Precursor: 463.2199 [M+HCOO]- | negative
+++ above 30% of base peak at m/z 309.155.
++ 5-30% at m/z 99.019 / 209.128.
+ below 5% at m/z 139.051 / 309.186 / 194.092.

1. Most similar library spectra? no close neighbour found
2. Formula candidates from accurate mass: C17H26F4N8 (+0.1 ppm), C21H30N4O5 (+0.2 ppm), C21H36ClFN2OS (-0.9 ppm), C23H37Cl2FO (+2.7 ppm), C14H35FN6O3S2 (+5.0 ppm); 49 CHNOPSFCl formulas within 5 ppm
3. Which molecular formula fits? C21H30N4O5
4. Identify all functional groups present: amide; carbamate; benzene ring; pyrrolidine
5. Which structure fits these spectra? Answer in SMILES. O(Cc1ccccc1)C(=O)N1CCCC1C(=O)NC(CC(C)C)C(=O)NCC(N)=O
6. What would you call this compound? Z-Pro-leu-gly-NH2
7. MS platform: Orbitrap ID-X
8. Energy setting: NCE 20
